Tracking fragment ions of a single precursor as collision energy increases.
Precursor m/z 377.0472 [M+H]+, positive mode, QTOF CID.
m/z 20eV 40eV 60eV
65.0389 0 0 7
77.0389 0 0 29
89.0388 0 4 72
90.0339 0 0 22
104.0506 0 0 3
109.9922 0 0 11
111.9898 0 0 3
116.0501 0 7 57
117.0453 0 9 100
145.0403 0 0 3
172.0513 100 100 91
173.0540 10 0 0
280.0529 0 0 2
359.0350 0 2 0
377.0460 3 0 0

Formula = C16H13ClN4O3S
Name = N-(2-chloro-5-methanesulfonylphenyl)-2-phenyl-2H-1,2,3-triazole-4-carboxamide
Smiles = CS(=O)(=O)c1ccc(Cl)c(NC(=O)c2cnn(-c3ccccc3)n2)c1
